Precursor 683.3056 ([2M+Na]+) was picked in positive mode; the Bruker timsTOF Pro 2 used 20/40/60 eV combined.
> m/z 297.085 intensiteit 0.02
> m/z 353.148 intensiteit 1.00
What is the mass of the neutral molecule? 330.1580. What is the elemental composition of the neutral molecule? C18H22N2O4. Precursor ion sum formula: C36H44N4NaO8+. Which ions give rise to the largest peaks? 353.148 C18H22N2NaO4+. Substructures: ester, amide, methoxy, benzene ring. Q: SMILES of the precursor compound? CCC(C)c1cc(C(=O)NC(Cc2ccccc2)C(=O)OC)on1.
